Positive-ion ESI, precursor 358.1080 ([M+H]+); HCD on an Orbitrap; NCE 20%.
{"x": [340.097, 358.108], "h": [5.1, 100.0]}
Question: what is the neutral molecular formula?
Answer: C16H21Cl2N3O2
Question: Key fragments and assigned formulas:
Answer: 340.097 C16H20Cl2N3O+
Question: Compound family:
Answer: Organoheterocyclic compounds > Benzimidazoles
Question: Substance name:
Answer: Bendamustine
Question: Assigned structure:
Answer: Cn1c(CCCC(=O)O)nc2cc(N(CCCl)CCCl)ccc21
